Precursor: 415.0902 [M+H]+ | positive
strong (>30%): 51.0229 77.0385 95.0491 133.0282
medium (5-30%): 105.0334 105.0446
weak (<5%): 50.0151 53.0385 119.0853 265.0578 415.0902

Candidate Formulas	C21H13F3N2O4 (+0.4 ppm), C26H16ClFO2 (+1.5 ppm), C11H20ClN6O7P (+2.3 ppm), C24H12F6 (-3.4 ppm), C17H22Cl2F2O5 (+4.1 ppm); 137 CHNOPSFCl formulas within 5 ppm
Formula	C21H13F3N2O4
Precursor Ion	C21H14F3N2O4+
Diagnostic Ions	105.0334 = benzoyl, 77.0385 = phenyl
Smiles	O=C1OC(OC(=O)c2cccnc2Nc2cccc(C(F)(F)F)c2)c2ccccc21
Name	Talniflumate
Instrument	Orbitrap ID-X, MSn scans merged into one pseudo-MS2
Collision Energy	stepped or merged NCE 20/30/40/60
